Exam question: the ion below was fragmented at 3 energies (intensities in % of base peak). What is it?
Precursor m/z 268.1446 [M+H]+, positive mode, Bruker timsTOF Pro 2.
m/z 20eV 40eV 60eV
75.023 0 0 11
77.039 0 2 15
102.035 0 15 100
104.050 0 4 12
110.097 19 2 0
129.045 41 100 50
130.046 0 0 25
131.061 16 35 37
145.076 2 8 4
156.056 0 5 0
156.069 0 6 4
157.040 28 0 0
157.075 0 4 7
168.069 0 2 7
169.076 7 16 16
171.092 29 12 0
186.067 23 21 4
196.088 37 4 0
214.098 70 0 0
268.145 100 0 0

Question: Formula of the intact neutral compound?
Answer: C16H17N3O
Question: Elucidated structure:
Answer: O=C(c1cnc2ccccc2n1)N(CC1CC1)C1CC1
Question: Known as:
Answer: N-cyclopropyl-N-(cyclopropylmethyl)quinoxaline-2-carboxamide
